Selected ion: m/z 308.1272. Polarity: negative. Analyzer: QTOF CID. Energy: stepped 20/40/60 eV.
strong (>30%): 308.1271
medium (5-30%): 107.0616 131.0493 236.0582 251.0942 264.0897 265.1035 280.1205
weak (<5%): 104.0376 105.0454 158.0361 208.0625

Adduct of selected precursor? [M-H]-
Major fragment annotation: 107.0616 C6H7N2-, 105.0454 C6H5N2-
Any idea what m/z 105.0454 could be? C6H5N2-
The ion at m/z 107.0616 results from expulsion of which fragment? C9H7N5O
Formula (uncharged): C15H15N7O
How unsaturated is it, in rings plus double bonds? 12
Report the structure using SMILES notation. O=C(Nc1cccc(-c2nnnn2C)c1)c1n[nH]c2c1CCC2
